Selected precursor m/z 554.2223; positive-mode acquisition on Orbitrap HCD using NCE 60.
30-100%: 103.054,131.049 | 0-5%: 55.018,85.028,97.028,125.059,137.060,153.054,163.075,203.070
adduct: [M+NH4]+
formula: C26H32O12
class: Lignans, neolignans and related compounds > Lignan glycosides
groups: phenol; alcohol; methoxy; glycoside; benzene ring
smiles: COc1cc(C2OCC3C(c4ccc(OC5OC(CO)C(O)C(O)C5O)c(OC)c4)OCC23O)ccc1O
name: 8-Hydroxypinoresinol 4'-glucoside
reported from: Valeriana prionophylla, Eucommia ulmoides
